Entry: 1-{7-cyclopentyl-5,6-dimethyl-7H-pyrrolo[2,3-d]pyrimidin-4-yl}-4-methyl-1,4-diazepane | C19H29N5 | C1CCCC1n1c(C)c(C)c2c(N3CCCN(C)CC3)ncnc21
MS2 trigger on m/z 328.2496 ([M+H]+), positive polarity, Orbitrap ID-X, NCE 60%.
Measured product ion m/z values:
# s (30-100%)
72.0806; 175.0979; 203.1292
# m (5-30%)
44.0494; 146.0711; 162.0898; 162.1034; 189.1134
# w (0-5%)
70.0651; 271.1919
